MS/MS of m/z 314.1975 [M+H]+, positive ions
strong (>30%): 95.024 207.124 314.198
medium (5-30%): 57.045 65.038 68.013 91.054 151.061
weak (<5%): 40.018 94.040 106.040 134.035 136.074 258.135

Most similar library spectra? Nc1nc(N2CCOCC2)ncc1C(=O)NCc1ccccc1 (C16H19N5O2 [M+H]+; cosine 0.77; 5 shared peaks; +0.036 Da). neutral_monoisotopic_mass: 313.1903. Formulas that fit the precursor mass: C17H23N5O (-0.1 ppm), C13H28FNO6 (+0.5 ppm), C17H31NS2 (+1.4 ppm), C14H24FN5O2 (-3.8 ppm), C12H23F4N5 (+4.0 ppm); 9 CHNOPSFCl formulas within 5 ppm. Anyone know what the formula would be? C17H23N5O. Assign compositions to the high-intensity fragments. 258.135 C13H16N5O+, 207.124 C10H15N4O+, 151.061 C6H7N4O+, 136.074 C6H8N4+, 134.035 C6H4N3O+, 91.054 C7H7+. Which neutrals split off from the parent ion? C4H8 (butene) to 258.135. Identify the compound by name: 4-AMINO-N-BENZYL-2-[BUTYL(METHYL)AMINO]PYRIMIDINE-5-CARBOXAMIDE. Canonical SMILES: CCCCN(C)c1ncc(C(=O)NCc2ccccc2)c(N)n1. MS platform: Orbitrap ID-X, MSn scans merged into one pseudo-MS2. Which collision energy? stepped or merged NCE 20/40/45/60.
